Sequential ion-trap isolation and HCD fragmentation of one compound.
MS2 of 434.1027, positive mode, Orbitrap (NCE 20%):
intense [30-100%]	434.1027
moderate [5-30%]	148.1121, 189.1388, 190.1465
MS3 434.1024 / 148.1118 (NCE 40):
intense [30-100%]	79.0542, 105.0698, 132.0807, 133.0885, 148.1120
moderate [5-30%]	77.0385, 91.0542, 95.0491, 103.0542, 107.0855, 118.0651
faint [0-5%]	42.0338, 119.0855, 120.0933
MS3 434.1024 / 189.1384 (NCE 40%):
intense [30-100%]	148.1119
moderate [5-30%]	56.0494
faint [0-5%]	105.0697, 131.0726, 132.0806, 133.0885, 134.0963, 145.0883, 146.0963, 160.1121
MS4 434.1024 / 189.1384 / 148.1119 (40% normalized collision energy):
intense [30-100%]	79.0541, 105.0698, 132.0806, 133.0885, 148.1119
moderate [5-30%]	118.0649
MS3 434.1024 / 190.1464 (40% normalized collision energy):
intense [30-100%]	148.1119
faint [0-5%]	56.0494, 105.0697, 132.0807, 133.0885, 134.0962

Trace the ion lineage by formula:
C20H24N3O2S3+, minus C10H10N2O2S3 gives C10H14N+
C20H24N3O2S3+, minus C8H7NO2S3 gives C12H17N2+, minus C2H3N gives C10H14N+
C20H24N3O2S3+, minus C8H6NO2S3 gives C12H18N2+
Which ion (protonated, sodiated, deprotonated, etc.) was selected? [M+H]+. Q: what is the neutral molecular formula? C20H23N3O2S3. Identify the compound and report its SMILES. Cc1csc(-c2csc(S(=O)(=O)N3CCN(c4cccc(C)c4C)CC3)c2)n1. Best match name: 1-(2,3-DIMETHYLPHENYL)-4-{[4-(4-METHYL-1,3-THIAZOL-2-YL)THIOPHEN-2-YL]SULFONYL}PIPERAZINE.
